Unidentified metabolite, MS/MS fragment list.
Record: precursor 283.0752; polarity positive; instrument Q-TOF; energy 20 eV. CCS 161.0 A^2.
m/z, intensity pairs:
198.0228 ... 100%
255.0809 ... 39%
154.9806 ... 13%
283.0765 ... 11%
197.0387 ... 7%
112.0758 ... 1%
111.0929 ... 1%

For [M+H]+ the neutral molecule weighs 283.0752 - 1.0073 = 282.0679.
Taking C12H14N2O4S from the 45 candidates at 10 ppm (+1.8 ppm error, RDBE 7).
Fragment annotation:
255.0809 C11H15N2O3S+, loss of carbon monoxide (CO)
198.0228 C8H8NO3S+, loss of C4H7NO
197.0387 C8H9N2O2S+, loss of C4H6O2
154.9806 C6H3O3S+, loss of C6H12N2O
Everything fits CC1(C)C(=O)NCCN1C(=O)c1ccc(C(=O)O)s1, a C12H14N2O4S molecule.
